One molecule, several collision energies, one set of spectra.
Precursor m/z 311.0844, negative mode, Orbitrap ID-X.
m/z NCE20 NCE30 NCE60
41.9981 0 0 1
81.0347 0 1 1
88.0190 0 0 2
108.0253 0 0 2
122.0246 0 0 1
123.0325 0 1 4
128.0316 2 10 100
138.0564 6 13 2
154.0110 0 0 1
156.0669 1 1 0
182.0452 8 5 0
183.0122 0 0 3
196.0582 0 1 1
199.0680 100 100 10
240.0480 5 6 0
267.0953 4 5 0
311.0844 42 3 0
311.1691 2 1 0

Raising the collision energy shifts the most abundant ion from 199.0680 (C12H8FN2-) to 128.0316 (C6H4F2N-).
1. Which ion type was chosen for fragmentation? [M-H]-
2. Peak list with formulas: 199.0680 C12H8FN2-; 138.0564 C7H8NO2-; 128.0316 C6H4F2N-
3. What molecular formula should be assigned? C14H14F2N2O4
4. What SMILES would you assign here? C(C(=O)Nc1cc(F)cc(F)c1)N(C)C(=O)C1CC1C(=O)O
